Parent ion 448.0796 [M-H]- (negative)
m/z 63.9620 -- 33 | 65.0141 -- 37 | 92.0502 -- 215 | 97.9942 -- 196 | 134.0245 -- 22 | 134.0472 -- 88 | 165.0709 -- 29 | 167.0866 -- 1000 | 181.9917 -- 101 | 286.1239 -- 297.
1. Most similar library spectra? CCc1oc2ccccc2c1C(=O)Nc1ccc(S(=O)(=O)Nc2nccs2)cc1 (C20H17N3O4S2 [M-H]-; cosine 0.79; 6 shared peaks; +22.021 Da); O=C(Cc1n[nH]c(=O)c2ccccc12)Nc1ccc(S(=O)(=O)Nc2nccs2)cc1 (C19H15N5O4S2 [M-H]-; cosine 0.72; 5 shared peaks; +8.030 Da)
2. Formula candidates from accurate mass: C23H19N3O3S2 (+0.2 ppm), C13H21ClF5NO8 (-1.6 ppm), C13H25FN3O7PS2 (+2.9 ppm), C31H12FNO2 (+3.7 ppm); 151 CHNOPSFCl formulas within 5 ppm
3. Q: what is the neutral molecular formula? C23H19N3O3S2
4. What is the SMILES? O=C(Nc1ccc(S(=O)(=O)Nc2nccs2)cc1)C(c1ccccc1)c1ccccc1
5. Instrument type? Orbitrap ID-X
6. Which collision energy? 60% (normalized)
